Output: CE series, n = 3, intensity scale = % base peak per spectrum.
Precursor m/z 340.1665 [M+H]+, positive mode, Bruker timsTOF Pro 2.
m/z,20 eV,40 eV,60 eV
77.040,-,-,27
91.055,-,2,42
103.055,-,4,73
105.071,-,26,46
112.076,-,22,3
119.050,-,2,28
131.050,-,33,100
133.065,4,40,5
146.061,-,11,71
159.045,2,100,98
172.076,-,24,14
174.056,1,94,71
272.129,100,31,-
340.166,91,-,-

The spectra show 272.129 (C16H18NO3+) as the strongest signal at low energy, with 131.050 (C9H7O+) taking its place at high energy.
fragments: 272.129 C16H18NO3+, 174.056 C10H8NO2+, 172.076 C11H10NO+, 159.045 C10H7O2+, 146.061 C9H8NO+, 133.065 C9H9O+, 131.050 C9H7O+, 119.050 C8H7O+
formula: C19H21N3O3
smiles: CC1(C)COCC1NC(=O)c1oc2ccccc2c1Cn1cccn1
